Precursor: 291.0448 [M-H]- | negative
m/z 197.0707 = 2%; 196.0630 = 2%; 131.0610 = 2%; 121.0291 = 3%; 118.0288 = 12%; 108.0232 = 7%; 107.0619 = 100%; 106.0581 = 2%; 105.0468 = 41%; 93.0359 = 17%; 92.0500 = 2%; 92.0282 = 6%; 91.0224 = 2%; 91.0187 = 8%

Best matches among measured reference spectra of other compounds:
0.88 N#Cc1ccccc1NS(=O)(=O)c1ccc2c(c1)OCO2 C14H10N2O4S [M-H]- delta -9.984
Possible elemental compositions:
C13H18ClFS2 (-0.6 ppm), C13H12N2O4S (+1.0 ppm), C7H18Cl2N4O2S (-2.3 ppm), C16H11F3S (-4.4 ppm), C10H14Cl2N4O2 (+9.2 ppm); 64 CHNOPSFCl formulas within 10 ppm
Molecular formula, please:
C13H12N2O4S
Which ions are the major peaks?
107.0619 C6H7N2-, 105.0468 C6H5N2-, 93.0359 C6H5O-
Detected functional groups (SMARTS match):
sulfonamide; benzene ring; pyridine
Structural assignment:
Cc1cncc(NS(=O)(=O)c2ccc3c(c2)OCO3)c1
Instrument:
Bruker timsTOF Pro 2
Collision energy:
60 eV
Collision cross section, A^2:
165.1
